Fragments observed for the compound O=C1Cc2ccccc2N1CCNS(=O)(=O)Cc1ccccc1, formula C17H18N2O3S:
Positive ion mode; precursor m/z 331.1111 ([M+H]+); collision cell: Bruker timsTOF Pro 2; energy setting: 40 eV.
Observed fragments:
132.0817|53% "C9H10N+",117.0574|9% "C8H7N+",91.0548|100% "C7H7+"
Ion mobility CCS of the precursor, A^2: 172.3
